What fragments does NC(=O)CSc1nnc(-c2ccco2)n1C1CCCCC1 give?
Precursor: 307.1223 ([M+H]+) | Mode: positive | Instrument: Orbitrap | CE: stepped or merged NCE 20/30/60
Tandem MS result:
HIGH (> 30 %):
180.023 208.018 225.044
MID (5–30 %):
55.054 71.990 94.029 121.040 198.033 307.123
LOW (≤ 5 %):
83.085 136.050 166.007
